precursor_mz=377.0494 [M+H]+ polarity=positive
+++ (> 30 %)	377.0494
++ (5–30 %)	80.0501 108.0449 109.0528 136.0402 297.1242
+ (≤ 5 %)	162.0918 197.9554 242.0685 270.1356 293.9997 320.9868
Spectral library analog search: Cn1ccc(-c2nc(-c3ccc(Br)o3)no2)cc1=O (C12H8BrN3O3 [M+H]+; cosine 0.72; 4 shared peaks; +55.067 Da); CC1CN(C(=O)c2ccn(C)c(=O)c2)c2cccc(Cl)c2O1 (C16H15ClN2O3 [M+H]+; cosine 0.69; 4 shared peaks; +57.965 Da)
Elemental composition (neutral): C17H17BrN2O3
Determine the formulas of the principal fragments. 297.1242 C17H17N2O3+, 136.0402 C7H6NO2+, 109.0528 C6H7NO+
Propose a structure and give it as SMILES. Cn1ccc(C(=O)N2CC(C)(C)Oc3cc(Br)ccc32)cc1=O
MS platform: Bruker timsTOF Pro 2
Collision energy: 20/40/60 eV combined
Collision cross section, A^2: 182.4
